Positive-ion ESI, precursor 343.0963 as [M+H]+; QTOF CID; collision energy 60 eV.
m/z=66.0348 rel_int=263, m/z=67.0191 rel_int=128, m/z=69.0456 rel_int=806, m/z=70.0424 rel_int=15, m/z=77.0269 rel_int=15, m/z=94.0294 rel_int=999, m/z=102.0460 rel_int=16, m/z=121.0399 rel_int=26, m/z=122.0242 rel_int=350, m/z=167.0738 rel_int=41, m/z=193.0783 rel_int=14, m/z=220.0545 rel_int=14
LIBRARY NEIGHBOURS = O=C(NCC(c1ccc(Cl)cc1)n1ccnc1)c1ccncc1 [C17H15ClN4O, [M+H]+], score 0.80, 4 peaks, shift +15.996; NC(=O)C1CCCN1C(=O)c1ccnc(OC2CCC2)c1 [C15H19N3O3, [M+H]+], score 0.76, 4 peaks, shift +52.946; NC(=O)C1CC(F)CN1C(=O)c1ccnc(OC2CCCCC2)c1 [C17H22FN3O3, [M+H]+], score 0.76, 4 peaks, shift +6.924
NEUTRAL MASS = 342.0884
CANDIDATE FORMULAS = C17H15ClN4O2 (+2.0 ppm), C10H17F3N6S2 (-5.3 ppm), C12H12F6N4O (-7.3 ppm); 105 CHNOPSFCl formulas within 10 ppm
FORMULA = C17H15ClN4O2
FRAGMENTS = 122.0242 C6H4NO2+; 94.0294 C5H4NO+; 69.0456 C3H5N2+; 66.0348 C4H4N+
GROUPS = amide; benzene ring; pyridine; imidazole; aryl chloride
SMILES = O=C(NCC(c1ccc(Cl)cc1)n1ccnc1)c1cc[nH]c(=O)c1
